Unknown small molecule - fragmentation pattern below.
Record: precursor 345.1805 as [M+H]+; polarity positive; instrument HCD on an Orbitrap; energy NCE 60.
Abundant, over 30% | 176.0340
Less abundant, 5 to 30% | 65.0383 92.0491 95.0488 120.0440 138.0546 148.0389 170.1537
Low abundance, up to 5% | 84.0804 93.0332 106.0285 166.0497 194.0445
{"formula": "C19H24N2O4", "smiles": "C1CCN(C(=O)c2cccc3c2NC(=O)CO3)CC1C1CCOCC1"}
